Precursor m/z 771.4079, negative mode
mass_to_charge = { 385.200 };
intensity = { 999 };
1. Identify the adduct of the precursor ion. [2M-H]-
2. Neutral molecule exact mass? 386.2066
3. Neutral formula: C19H26N6O3
4. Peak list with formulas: 385.200 C19H25N6O3-
5. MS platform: Bruker timsTOF Pro 2
6. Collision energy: 20/40/60 eV combined
